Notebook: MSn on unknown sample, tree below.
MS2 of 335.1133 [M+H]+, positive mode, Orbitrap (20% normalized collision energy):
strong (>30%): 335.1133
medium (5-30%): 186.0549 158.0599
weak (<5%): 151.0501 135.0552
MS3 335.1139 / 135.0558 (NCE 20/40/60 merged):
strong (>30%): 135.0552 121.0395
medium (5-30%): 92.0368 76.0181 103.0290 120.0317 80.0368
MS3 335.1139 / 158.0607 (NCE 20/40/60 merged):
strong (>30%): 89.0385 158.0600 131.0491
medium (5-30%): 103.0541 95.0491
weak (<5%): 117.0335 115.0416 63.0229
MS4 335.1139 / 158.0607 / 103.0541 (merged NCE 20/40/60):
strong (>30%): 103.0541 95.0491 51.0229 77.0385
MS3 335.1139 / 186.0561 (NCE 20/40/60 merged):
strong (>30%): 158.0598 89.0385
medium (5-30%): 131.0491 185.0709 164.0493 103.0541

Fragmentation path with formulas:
C18H15N4O3+, minus C8H7N3O2 gives C10H8NO+, minus C2HNO gives C8H7+
FORMULA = C18H14N4O3
SMILES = COc1ccc(-c2noc(-c3cc4ccccc4c(=O)n3C)n2)cn1
